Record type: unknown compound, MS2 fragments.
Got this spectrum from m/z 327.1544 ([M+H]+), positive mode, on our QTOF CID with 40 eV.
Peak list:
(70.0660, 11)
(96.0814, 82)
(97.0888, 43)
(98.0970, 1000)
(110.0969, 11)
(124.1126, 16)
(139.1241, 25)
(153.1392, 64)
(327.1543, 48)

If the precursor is [M+H]+, then M = 327.1544 - 1.0073 = 326.1471 Da.
At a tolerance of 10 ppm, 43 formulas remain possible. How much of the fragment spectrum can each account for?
C14H17F3N6 +1.4 ppm, 100%
C15H22N2O6 -2.0 ppm, 100%
C16H23FN2O2S +2.1 ppm, 100%
C11H19ClN10 -3.5 ppm, 100%
Fragment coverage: C16H23FN2O2S equals C14H17F3N6. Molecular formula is C16H23FN2O2S (+2.1 ppm, RDBE 6).
Key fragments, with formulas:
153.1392 C9H17N2+, loss of C7H7FO2S
98.0970 C6H12N+, loss of C10H12FNO2S
97.0888 C6H11N+, loss of C10H13FNO2S
96.0814 C6H10N+, loss of C10H14FNO2S
Assign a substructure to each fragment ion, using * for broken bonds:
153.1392 *N1CC2CCCCN2CC1C
Output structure Cc1cc(F)ccc1S(=O)(=O)N1CC2CCCCN2CC1C, formula C16H23FN2O2S.
